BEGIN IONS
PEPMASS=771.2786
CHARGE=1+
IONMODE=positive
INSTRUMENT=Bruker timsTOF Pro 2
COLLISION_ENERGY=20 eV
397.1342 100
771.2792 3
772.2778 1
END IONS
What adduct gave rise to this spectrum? [2M+Na]+
Which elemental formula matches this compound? C20H20F2N2O3
double_bond_equivalents: 11
